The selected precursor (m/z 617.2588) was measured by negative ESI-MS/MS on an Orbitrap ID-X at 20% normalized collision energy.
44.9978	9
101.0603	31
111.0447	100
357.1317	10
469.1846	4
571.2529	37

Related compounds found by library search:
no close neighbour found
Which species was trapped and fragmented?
[M+HCOO]-
So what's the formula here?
C31H40O10
Annotated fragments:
571.2529 C31H39O10-, 357.1317 C20H21O6-, 111.0447 C6H7O2-, 101.0603 C5H9O2-, 44.9978 CHO2-
Which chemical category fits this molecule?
Lipids and lipid-like molecules > Prenol lipids > Triterpenoids
Substructure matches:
ester; ketone; alcohol; furan; epoxide; steroid-type tetracycle
Best-matching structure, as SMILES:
CCC(C)C(=O)OC1CC(O)C23C4OCC5(C(O)CC2C1(C)C(O)O4)C3C(=O)CC1(C)C(c2ccoc2)CC2OC215
